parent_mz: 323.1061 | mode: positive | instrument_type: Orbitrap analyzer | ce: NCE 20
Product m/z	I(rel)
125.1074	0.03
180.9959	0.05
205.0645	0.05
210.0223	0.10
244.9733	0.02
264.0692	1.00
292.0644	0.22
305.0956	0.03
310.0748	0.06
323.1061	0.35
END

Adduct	[M+H]+
Neutral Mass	322.0987
Precursor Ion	C15H19N2O4S+
Fragments	305.0956 C15H17N2O3S+; 292.0644 C14H14NO4S+; 264.0692 C13H14NO3S+; 210.0223 C9H8NO3S+; 205.0645 C7H13N2O3S+; 180.9959 C8H5O3S+; 125.1074 C7H13N2+
Neutral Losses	H2O (water) to 305.0956, CH5N (methylamine) to 292.0644
Formula	C15H18N2O4S
Rdbe	8
Groups	amide; sulfonamide; benzene ring; piperidine; furan
Smiles	CNC(=O)C1CCCN(S(=O)(=O)c2cccc3ccoc23)C1
